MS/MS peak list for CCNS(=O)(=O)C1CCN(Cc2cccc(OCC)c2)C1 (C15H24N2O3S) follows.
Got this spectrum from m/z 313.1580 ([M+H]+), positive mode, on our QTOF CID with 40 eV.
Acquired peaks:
(77.0388,9), (79.0545,18), (91.0548,23), (105.0703,4), (107.0499,45), (135.0812,100)
